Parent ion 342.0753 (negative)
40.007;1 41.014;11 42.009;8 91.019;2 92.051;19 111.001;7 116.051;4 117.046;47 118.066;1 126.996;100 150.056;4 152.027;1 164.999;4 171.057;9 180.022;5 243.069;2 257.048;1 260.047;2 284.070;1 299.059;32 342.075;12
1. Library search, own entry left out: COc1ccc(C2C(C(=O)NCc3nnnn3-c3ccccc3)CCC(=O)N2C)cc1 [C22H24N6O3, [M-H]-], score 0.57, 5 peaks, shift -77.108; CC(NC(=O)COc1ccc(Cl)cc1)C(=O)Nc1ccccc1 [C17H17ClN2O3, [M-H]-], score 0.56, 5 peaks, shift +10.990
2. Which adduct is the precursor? [M-H]-
3. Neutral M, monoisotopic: 343.0836
4. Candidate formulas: C14H18FN3O2S2 (+0.4 ppm), C16H14ClN5O2 (-3.0 ppm), C17H17N3OS2 (+3.7 ppm), C9H18F5N3OS2 (+4.2 ppm); 47 CHNOPSFCl formulas within 5 ppm
5. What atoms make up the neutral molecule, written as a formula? C16H14ClN5O2
6. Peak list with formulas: 180.022 C9H7ClNO-; 164.999 C8H4ClNO-; 150.056 C8H8NO2-; 126.996 C6H4ClO-; 111.001 C6H4Cl-
7. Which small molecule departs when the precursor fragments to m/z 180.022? C7H6N4O
8. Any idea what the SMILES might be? c1(-n2nnnc2CNC(=O)COc2ccc(Cl)cc2)ccccc1
9. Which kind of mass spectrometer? Orbitrap ID-X, MSn scans merged into one pseudo-MS2
10. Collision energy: stepped or merged NCE 15/20/40/60
